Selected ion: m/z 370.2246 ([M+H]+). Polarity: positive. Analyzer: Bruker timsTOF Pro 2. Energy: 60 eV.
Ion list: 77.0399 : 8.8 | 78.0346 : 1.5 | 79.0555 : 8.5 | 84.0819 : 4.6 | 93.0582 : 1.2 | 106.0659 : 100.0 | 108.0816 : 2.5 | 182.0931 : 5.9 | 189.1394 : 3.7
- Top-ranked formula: C20H27N5O2
- Deduced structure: c1ccc(CN2CCCC(n3ncc(N4CCOCC4)cc3=O)C2)c(C)n1
- Give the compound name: 2-{1-[(2-methylpyridin-3-yl)methyl]piperidin-3-yl}-5-(morpholin-4-yl)-2,3-dihydropyridazin-3-one
